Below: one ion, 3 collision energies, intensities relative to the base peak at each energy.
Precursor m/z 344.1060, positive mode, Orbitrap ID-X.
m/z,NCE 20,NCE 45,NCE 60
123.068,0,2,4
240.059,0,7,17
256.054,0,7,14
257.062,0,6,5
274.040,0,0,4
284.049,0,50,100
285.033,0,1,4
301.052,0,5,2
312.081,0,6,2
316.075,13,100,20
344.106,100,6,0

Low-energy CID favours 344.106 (C17H18N3O3S+), whereas high-energy CID favours 284.049 (C14H10N3O2S+).
adduct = [M+H]+
formula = C17H17N3O3S
smiles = CCOC(=O)c1sc2ncnc(Nc3ccccc3OC)c2c1C
